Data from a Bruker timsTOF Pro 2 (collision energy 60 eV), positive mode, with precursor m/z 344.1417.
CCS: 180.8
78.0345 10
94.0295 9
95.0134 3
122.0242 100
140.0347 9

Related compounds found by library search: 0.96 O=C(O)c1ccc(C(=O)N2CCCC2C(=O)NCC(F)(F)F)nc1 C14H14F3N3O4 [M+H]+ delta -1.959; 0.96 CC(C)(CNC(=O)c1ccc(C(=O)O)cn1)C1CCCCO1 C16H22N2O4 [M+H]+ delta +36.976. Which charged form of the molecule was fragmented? [M+H]+. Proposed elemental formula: C18H18FN3O3. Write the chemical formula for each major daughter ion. 122.0242 C6H4NO2+. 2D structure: O=C(c1ccc(C(=O)O)cn1)N1CCC(Nc2ccc(F)cc2)CC1.
